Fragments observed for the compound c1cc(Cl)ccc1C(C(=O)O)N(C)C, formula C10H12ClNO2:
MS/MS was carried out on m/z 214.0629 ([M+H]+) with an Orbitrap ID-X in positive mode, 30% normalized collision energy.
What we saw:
44.049(0.04)
46.065(0.34)
95.049(0.03)
113.015(0.22)
141.010(0.82)
168.057(0.07)
169.005(1.00)
214.062(0.03)
